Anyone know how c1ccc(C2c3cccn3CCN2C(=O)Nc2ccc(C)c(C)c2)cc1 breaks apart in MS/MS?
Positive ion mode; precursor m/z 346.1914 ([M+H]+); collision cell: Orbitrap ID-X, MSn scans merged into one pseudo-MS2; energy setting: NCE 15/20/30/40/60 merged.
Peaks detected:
199.123 | 1.00 "C13H15N2+"; 94.065 | 0.70 "C6H8N+"; 191.118 | 0.35 "C11H15N2O+"; 346.190 | 0.30 "C22H24N3O+"; 91.054 | 0.25 "C7H7+"; 67.054 | 0.24; 182.096 | 0.21 "C13H12N+"; 225.102 | 0.15 "C14H13N2O+"; 44.049 | 0.12 "C2H6N+"; 105.070 | 0.12 "C8H9+"; 279.149 | 0.11 "C18H19N2O+"; 65.038 | 0.09 "C5H5+"; 115.054 | 0.09 "C9H7+"; 96.044 | 0.08; 80.049 | 0.07 "C5H6N+"; 93.057 | 0.07 "C6H7N+"; 53.039 | 0.06; 78.034 | 0.06 "C5H4N+"; 132.081 | 0.05 "C9H10N+"; 120.081 | 0.04 "C8H10N+"
